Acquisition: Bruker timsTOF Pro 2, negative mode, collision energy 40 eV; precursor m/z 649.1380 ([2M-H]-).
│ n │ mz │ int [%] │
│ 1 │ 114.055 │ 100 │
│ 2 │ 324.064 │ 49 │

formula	C15H16ClNO5
fragments	324.064 C15H15ClNO5-; 114.055 C5H8NO2-
rdbe	8
smiles	O=C(O)CN(C(=O)Cc1cc(Cl)c2c(c1)OCCO2)C1CC1
name	2-[2-(8-chloro-2,3-dihydro-1,4-benzodioxin-6-yl)-N-cyclopropylacetamido]acetic acid
